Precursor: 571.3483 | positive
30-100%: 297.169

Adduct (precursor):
[2M+Na]+
Give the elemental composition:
C15H22N4O
Instrument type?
Bruker timsTOF Pro 2
Which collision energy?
20 eV
CCS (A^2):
236.1
